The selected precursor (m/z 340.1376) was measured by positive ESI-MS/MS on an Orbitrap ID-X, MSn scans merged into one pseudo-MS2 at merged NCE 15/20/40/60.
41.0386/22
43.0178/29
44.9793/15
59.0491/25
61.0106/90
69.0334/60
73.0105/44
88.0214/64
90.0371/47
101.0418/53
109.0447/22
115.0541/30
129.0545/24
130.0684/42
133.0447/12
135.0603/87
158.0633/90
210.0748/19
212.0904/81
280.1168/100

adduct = [M+H]+
candidate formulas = C14H27Cl2N3S (+0.1 ppm), C15H24F3NS2 (+0.3 ppm), C17H22FNO3S (-0.4 ppm), C10H22FN7OS2 (-2.4 ppm); 24 CHNOPSFCl formulas within 5 ppm
formula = C17H22FNO3S
fragments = 280.1168 C15H19FNOS+; 212.0904 C11H15FNS+; 158.0633 C7H12NOS+; 135.0603 C9H8F+; 61.0106 C2H5S+
neutral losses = C2H4O2 (acetic acid) to 280.1168
smiles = CC(=O)OC(C)(C)C(=O)N1CCSC(c2ccccc2F)CC1
